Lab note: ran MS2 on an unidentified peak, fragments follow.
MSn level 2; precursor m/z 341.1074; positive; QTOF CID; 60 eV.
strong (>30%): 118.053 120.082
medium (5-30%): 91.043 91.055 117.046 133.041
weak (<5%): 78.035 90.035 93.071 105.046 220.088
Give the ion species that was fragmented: [M+H]+. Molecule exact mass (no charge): 340.0994. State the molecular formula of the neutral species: C17H16N4O2S. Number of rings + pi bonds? 12. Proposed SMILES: Cc1cccc(N(CCC#N)S(=O)(=O)c2c[nH]c3ncccc23)c1.
